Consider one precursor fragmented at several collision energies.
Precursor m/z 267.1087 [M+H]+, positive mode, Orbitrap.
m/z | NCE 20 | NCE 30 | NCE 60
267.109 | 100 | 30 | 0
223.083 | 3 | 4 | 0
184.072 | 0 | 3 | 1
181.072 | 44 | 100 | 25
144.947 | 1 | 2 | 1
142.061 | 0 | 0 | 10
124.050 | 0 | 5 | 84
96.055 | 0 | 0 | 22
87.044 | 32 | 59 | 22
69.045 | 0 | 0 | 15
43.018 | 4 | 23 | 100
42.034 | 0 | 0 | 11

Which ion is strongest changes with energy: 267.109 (C11H15N4O4+) at the low end, 43.018 (C2H3O+) at the high end.
{"fragments": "181.072 C7H9N4O2+, 87.044 C4H7O2+, 43.018 C2H3O+", "formula": "C11H14N4O4", "class": "Organoheterocyclic compounds > Imidazopyrimidines > Purines and purine derivatives", "smiles": "Cn1c(=O)n(C)c(=O)c2c1ncn2CC1OCCO1", "name": "Doxofylline"}
